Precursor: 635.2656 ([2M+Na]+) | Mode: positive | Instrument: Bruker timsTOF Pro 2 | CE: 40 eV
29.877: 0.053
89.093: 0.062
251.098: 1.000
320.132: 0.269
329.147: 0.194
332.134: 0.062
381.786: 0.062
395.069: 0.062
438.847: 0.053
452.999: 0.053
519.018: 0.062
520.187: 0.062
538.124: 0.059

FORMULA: C16H19FN2O3
